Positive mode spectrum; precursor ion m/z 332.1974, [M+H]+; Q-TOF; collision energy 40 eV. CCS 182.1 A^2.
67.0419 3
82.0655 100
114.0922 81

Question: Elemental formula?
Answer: C18H25N3O3
Question: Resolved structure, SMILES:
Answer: COCCN(Cc1ccc(C#N)cc1)C(=O)C1CC(OC)CN1C
